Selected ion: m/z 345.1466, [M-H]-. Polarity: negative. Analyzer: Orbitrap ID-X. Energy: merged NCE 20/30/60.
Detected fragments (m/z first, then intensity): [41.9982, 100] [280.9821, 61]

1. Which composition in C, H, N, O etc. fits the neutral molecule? C19H18N6O
2. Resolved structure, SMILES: c1cnc2[nH]cc(Cc3nc(-c4ccnc(N5CCCC5)c4)no3)c2c1
